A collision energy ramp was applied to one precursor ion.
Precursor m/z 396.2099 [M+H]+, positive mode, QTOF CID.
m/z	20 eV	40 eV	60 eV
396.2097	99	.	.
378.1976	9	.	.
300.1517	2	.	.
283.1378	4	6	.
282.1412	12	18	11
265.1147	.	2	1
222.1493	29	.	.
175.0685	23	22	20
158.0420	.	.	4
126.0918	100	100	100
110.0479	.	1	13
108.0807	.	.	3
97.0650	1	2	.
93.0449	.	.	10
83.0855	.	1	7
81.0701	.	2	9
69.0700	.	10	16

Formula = C20H27F2N3O3
Smiles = O=C(Nc1cccc(OCC(F)F)n1)C1CCC(NC(=O)C2CCCC2)CC1
Name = 4-cyclopentaneamido-N-[6-(2,2-difluoroethoxy)pyridin-2-yl]cyclohexane-1-carboxamide
